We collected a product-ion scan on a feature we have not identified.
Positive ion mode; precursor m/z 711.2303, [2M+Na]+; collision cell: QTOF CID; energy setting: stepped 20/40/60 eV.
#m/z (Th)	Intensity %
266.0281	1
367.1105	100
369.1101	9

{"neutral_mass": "344.1206", "precursor_ion": "C30H42F2N4NaO8S2+", "formula": "C15H21FN2O4S", "rdbe": "6", "groups": "amide, sulfonamide, benzene ring, morpholine, aryl fluoride", "smiles": "CC1CN(C(=O)CCCNS(=O)(=O)c2ccc(F)cc2)CCO1", "name": "4-fluoro-N-{4-[(2S)-2-methylmorpholin-4-yl]-4-oxobutyl}benzene-1-sulfonamide"}
